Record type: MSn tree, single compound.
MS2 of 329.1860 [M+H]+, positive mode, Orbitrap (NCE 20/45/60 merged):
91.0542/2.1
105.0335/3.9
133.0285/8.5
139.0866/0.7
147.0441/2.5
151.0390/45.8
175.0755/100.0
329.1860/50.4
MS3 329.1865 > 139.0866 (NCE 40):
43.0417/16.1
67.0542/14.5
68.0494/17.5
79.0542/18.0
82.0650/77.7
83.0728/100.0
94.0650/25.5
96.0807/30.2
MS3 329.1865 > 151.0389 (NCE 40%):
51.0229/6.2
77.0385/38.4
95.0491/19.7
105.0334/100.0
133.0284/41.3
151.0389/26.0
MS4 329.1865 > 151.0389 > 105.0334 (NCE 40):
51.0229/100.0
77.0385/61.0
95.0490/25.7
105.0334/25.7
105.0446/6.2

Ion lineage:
C19H25N2O3+ -(C12H14O2)-> C7H11N2O+
formula	C19H24N2O3
smiles	CC1(C)COc2c(C(=O)N3CCC4(CC3)CNC(=O)C4)cccc21
